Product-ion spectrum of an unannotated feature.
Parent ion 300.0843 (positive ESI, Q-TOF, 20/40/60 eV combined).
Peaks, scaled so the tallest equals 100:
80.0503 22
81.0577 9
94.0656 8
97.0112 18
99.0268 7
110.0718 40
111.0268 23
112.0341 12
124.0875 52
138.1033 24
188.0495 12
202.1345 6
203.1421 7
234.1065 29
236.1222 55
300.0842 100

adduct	[M+H]+
formula	C12H17N3O2S2
smiles	Cc1cc(S(=O)(=O)Nc2cc(C(C)C)n[nH]2)sc1C
name	4,5-dimethyl-N-[3-(propan-2-yl)-1H-pyrazol-5-yl]thiophene-2-sulfonamide
